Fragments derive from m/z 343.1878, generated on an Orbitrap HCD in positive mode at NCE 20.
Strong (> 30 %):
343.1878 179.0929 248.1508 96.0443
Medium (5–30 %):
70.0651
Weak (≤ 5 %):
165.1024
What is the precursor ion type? [M+H]+. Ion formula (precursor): C17H23N6O2+. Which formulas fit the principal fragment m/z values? 248.1508 C12H18N5O+, 179.0929 C8H11N4O+, 96.0443 C5H6NO+, 70.0651 C4H8N+. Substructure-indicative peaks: 70.0651 = pyrrolinium (proline/pyrrolidine immonium). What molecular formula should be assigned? C17H22N6O2. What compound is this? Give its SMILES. c1cc(OC2CCN(C(=O)NC3CCc4nc(C)nn4C3)C2)ccn1.
